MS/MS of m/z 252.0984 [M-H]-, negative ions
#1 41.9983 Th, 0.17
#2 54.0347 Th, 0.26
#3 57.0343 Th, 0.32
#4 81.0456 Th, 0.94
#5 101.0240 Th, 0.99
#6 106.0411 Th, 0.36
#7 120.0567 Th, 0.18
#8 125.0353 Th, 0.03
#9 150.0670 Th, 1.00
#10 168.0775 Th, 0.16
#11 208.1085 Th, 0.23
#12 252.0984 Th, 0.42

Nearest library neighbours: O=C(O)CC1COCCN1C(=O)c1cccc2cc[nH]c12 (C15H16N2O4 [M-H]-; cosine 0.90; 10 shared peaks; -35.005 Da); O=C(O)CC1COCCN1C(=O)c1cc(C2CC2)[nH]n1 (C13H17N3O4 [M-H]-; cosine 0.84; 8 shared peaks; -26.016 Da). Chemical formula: C11H15N3O4. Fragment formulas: 150.0670 C7H8N3O-; 101.0240 C4H5O3-; 81.0456 C4H5N2-. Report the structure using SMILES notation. Cc1cn[nH]c1C(=O)N1CCOCC1CC(=O)O. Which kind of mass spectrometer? Orbitrap ID-X, MSn scans merged into one pseudo-MS2. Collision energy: NCE 20/30/40/60 merged.
